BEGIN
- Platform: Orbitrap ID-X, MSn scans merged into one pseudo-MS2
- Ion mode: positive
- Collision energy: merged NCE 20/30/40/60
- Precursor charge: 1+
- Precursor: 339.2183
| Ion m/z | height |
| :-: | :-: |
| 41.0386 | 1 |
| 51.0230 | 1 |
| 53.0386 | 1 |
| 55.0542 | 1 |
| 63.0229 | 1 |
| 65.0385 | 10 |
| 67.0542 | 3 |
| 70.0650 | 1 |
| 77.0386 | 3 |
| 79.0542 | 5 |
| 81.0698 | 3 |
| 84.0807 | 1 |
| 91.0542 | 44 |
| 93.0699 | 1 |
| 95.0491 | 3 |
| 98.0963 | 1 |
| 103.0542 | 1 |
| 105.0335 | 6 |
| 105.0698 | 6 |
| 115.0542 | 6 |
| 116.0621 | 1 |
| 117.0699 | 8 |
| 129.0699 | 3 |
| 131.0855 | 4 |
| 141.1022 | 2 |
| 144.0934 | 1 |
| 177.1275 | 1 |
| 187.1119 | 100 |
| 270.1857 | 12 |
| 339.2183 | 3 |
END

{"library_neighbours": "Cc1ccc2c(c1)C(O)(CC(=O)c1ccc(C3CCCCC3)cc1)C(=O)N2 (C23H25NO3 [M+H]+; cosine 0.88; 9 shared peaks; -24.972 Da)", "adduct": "[M+H]+", "formula": "C20H26N4O", "fragments": "270.1857 C18H24NO+, 187.1119 C13H15O+, 117.0699 C9H9+, 115.0542 C9H7+, 105.0698 C8H9+, 105.0335 C7H5O+, 91.0542 C7H7+, 65.0385 C5H5+", "rdbe": "10", "smiles": "c1cc(C(=O)N2CCCC(n3ccnn3)C2)ccc1C1CCCCC1"}
